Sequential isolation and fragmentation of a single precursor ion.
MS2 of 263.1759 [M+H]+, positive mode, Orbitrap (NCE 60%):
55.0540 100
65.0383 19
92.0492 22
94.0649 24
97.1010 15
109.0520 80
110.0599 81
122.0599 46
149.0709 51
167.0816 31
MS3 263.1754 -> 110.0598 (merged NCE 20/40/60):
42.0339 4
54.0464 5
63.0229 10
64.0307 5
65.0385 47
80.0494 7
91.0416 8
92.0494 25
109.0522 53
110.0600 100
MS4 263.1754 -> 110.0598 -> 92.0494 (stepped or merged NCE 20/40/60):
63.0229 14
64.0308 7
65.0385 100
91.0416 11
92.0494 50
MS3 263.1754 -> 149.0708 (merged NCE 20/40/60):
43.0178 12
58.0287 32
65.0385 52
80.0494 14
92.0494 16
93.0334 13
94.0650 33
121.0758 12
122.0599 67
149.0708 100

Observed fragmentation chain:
C15H23N2O2+ -(C9H15NO)-> C6H8NO+ -(H2O)-> C6H6N+
C15H23N2O2+ -(C7H14O)-> C8H9N2O+
formula: C15H22N2O2
smiles: Cc1cc(C(=O)N(C)CC2CCCCC2)cc(=O)[nH]1
